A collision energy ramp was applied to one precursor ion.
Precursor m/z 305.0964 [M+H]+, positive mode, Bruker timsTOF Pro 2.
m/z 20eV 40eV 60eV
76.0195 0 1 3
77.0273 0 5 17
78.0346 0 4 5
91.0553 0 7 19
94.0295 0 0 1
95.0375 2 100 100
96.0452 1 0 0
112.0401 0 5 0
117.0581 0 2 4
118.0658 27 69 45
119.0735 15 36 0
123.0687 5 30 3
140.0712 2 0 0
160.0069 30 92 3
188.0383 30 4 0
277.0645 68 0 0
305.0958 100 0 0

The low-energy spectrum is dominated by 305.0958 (C15H17N2O3S+), the high-energy spectrum by 95.0375 (C5H5NO+).
Fragments	277.0645 C13H13N2O3S+; 188.0383 C7H10NO3S+; 160.0069 C5H6NO3S+; 123.0687 C7H9NO+; 119.0735 C8H9N+; 118.0658 C8H8N+; 95.0375 C5H5NO+; 91.0553 C7H7+
Formula	C15H16N2O3S
Smiles	CCOc1ccc(S(=O)(=O)N2CCc3ccccc32)cn1
Name	1-[(6-ethoxypyridin-3-yl)sulfonyl]-2,3-dihydro-1H-indole
